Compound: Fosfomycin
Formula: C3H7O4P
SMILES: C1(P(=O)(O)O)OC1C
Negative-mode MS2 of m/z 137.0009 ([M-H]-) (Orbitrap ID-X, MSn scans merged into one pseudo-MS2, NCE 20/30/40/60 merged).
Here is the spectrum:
Large, 30-100%: 62.9637 [O2P-]; 78.9586 [O3P-]; 137.0008 [C3H6O4P-]
Medium, 5-30%: 80.9743 [H2O3P-]
